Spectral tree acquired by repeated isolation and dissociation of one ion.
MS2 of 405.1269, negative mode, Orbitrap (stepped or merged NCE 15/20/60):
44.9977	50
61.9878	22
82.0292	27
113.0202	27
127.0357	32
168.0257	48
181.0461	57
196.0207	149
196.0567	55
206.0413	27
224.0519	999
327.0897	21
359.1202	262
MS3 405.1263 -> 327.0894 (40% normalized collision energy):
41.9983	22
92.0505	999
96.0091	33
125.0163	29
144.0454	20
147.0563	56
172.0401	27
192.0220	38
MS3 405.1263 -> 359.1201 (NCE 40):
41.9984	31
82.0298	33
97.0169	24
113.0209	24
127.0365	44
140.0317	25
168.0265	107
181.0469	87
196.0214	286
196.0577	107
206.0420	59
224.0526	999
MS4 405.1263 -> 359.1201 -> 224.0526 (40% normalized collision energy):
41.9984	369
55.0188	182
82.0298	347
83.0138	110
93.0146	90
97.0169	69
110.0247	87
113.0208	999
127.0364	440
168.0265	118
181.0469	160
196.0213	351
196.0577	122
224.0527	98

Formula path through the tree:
C20H19F2N2O5- -(CH2O2)-> C19H17F2N2O3- -(C8H9NO)-> C11H8F2NO2-
The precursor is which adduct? [M+HCOO]-. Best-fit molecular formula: C19H18F2N2O3. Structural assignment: COc1ccc(N2CC(C(=O)NCc3cc(F)cc(F)c3)CC2=O)cc1. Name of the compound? N-[(3,5-difluorophenyl)methyl]-1-(4-methoxyphenyl)-5-oxopyrrolidine-3-carboxamide.
